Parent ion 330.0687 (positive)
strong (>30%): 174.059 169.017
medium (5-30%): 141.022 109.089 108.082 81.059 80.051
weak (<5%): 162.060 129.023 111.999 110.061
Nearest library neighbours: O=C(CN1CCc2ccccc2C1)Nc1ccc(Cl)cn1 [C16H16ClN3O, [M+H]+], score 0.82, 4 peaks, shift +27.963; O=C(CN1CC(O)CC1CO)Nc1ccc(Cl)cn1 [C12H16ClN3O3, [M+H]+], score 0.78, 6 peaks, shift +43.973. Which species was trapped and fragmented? [M+H]+. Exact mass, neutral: 329.0601. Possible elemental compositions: C11H15N5O3S2 (-0.6 ppm), C12H21Cl2NO3S (-1.5 ppm), C13H13ClF5NO (+2.6 ppm), C13H16ClN3O3S (+4.1 ppm), C11H9F6N3O2 (+4.6 ppm); 85 CHNOPSFCl formulas within 10 ppm. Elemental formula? C13H16ClN3O3S. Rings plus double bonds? 7. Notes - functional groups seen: amide, sulfone, tertiary amine, pyridine, pyrrolidine, aryl chloride. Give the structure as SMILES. O=C(CN1CC2CCS(=O)(=O)C2C1)Nc1ccc(Cl)cn1. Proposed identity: rac-2-[(3aR,6aR)-1,1-dioxo-hexahydro-2H-1lambda6-thieno[2,3-c]pyrrol-5-yl]-N-(5-chloropyridin-2-yl)acetamide. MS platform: Bruker timsTOF Pro 2. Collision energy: 40 eV.
